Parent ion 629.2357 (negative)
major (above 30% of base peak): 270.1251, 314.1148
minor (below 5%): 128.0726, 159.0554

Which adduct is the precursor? [2M-H]-
Provide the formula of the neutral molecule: C16H17N3O4
Double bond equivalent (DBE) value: 10
Can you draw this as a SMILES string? Cc1ccn2c(=O)c(C(=O)N3CCCCC3C(=O)O)cnc2c1
Record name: 1-{8-methyl-4-oxo-4H-pyrido[1,2-a]pyrimidine-3-carbonyl}piperidine-2-carboxylic acid
MS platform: Bruker timsTOF Pro 2
Collision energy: 20/40/60 eV combined
CCS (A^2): 235.0
